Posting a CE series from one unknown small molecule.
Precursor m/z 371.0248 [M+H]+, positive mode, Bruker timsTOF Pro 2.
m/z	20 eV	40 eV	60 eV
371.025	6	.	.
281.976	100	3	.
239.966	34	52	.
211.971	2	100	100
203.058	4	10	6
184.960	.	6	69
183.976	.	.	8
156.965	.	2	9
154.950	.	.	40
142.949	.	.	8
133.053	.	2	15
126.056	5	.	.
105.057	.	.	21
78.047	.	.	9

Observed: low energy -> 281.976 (C11H9BrNO3+) base peak; high energy -> 211.971 (C8H7BrNO+) base peak.
1. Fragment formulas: 281.976 C11H9BrNO3+; 239.966 C9H7BrNO2+; 211.971 C8H7BrNO+; 184.960 C7H6BrO+; 154.950 C6H4Br+; 133.053 C8H7NO+; 105.057 C7H7N+
2. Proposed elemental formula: C14H15BrN2O5
3. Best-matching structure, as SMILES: CN(CC(=O)O)C(=O)CCN1C(=O)COc2cc(Br)ccc21
4. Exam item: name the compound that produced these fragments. 2-[3-(7-bromo-3-oxo-3,4-dihydro-2H-1,4-benzoxazin-4-yl)-N-methylpropanamido]acetic acid
